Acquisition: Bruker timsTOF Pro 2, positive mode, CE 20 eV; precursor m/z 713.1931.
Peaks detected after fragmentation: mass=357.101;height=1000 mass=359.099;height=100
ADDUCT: [2M+H]+
FORMULA: C19H17ClN2O3
